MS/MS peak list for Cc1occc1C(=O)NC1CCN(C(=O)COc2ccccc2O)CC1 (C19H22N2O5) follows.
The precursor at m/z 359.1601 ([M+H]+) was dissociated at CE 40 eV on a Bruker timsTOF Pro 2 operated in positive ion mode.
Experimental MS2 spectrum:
high, >30%: [109.0290 [C6H5O2+]]
mid, 5-30%: [83.0735 [C5H9N+]; 82.0661 [C5H8N+]]
low, <5%: [125.0843 [C7H11NO+]; 95.0496 [C6H7O+]; 84.0812 [C5H10N+]]
